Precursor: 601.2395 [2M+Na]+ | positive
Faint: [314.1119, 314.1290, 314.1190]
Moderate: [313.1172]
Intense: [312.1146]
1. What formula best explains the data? C15H19N3OS
2. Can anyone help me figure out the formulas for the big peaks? 312.1146 C15H19N3NaOS+
3. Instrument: Bruker timsTOF Pro 2
4. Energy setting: 60 eV
5. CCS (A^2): 247.2
